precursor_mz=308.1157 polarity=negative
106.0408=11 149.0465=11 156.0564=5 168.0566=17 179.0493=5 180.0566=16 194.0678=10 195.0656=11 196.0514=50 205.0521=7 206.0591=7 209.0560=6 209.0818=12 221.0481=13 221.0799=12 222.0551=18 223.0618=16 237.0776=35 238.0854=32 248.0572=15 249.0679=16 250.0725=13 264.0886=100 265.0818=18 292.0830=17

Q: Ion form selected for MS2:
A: [M-H]-
Q: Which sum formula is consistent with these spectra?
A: C16H15N5O2
Q: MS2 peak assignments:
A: 292.0830 C15H10N5O2-, 264.0886 C14H10N5O-, 248.0572 C13H6N5O-, 237.0776 C13H9N4O-, 223.0618 C12H7N4O-
Q: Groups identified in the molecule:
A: lactam, aniline nitrogen, benzene ring, pyrimidine
Q: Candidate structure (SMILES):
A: Cc1noc2ncnc(Nc3ccc4c(c3)CCC(=O)N4C)c12
Q: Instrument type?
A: Bruker timsTOF Pro 2
Q: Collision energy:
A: 60 eV
Q: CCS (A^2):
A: 176.5
